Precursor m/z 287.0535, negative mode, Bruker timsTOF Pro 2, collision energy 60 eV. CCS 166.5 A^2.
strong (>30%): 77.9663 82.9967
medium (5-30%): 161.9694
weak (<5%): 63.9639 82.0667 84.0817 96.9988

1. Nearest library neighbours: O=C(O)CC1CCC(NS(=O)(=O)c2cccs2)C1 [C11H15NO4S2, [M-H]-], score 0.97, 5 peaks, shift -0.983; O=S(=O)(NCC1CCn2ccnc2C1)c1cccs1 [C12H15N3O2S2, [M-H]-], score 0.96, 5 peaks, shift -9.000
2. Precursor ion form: [M-H]-
3. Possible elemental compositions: C11H16N2O3S2 (+1.9 ppm), C9H18FO5PS (+3.9 ppm), C6H8F4N6O3 (+4.8 ppm); 52 CHNOPSFCl formulas within 10 ppm
4. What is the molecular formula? C11H16N2O3S2
5. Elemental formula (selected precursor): C11H15N2O3S2-
6. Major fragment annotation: 161.9694 C4H4NO2S2-; 82.9967 C4H3S-; 77.9663 NO2S-
7. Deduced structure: O=C(CNS(=O)(=O)c1cccs1)NC1CCCC1
8. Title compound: N-cyclopentyl-2-(thiophene-2-sulfonamido)acetamide
